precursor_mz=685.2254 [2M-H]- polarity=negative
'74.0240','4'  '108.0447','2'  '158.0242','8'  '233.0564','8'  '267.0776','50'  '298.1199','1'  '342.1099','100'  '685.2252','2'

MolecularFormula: C17H17N3O5. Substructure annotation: carboxylic acid; amide; benzene ring; pyridine. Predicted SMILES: Cn1c(C(=O)Nc2ccc(CC(=O)NCC(=O)O)cc2)cccc1=O. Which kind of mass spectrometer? Bruker timsTOF Pro 2. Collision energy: 20/40/60 eV combined. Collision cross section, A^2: 266.6.
